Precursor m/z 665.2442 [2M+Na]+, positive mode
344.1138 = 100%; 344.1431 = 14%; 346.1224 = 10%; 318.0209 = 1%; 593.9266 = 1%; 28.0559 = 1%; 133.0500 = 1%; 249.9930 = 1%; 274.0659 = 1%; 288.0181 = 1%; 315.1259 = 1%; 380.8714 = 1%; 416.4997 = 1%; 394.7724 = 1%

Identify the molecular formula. C14H19N5O2S
Functional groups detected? amide, tertiary amine, thiophene, pyrazole
Best-matching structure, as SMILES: CN(C)CCn1ccc(NC(=O)CNC(=O)c2cccs2)n1
Substance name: N-{1-[2-(dimethylamino)ethyl]-1H-pyrazol-3-yl}-2-[(thiophen-2-yl)formamido]acetamide
Instrument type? Bruker timsTOF Pro 2
Which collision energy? 20/40/60 eV combined
CCS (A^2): 240.5
